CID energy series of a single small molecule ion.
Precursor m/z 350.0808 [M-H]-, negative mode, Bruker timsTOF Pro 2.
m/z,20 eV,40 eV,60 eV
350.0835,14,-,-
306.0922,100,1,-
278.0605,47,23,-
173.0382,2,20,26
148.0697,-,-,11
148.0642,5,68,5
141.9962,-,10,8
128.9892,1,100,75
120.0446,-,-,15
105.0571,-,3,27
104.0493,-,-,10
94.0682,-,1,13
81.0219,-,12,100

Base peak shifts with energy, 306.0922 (C14H16N3O3S-) first, then 81.0219 (C4H3NO-) at the top of the ramp.
{"formula": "C15H17N3O5S", "smiles": "CCn1cc(S(=O)(=O)N(C)c2ccc(C(N)=O)cc2)cc1C(=O)O"}
